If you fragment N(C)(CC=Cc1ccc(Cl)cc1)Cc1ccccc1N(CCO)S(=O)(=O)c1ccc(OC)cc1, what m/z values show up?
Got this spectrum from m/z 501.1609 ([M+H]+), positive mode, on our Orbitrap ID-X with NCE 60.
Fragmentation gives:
Large, 30-100% | 115.054, 116.062, 151.031
Medium, 5-30% | 118.065, 133.065, 147.092, 148.076, 180.058
Small, 0-5% | 117.057, 120.081, 121.052, 125.015, 132.081, 143.060, 149.083, 210.092
